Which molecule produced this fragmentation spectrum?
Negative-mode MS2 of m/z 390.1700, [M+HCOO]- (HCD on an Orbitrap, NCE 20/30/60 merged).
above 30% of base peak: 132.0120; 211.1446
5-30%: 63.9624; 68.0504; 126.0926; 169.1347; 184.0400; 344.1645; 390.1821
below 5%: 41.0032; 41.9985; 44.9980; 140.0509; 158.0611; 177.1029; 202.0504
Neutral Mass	345.1722
Precursor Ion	C16H28N3O6S-
Fragments	344.1645 C15H26N3O4S-; 211.1446 C11H19N2O2-; 169.1347 C9H17N2O-; 132.0120 C4H6NO2S-; 126.0926 C7H12NO-; 68.0504 C4H6N-; 63.9624 O2S-
Neutral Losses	CH2O2 (formic acid from the adduct) to 344.1645
Formula	C15H27N3O4S
Rdbe	4
Groups	amide; lactam; sulfonamide; piperazine
Smiles	CC(C)N1C(=O)CN(C(=O)CC2(C)CCS(=O)(=O)N2)CC1(C)C
